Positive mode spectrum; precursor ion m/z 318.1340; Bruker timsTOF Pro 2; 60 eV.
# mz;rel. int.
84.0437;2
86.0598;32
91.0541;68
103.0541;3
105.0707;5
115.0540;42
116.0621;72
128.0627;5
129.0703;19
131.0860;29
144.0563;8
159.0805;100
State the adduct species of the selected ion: [M+H]+. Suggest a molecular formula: C17H19NO5. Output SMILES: Cc1ccc2c(CC(=O)N3CCOC(C(=O)O)C3)coc2c1C. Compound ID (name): 4-[2-(6,7-dimethyl-1-benzofuran-3-yl)acetyl]morpholine-2-carboxylic acid.
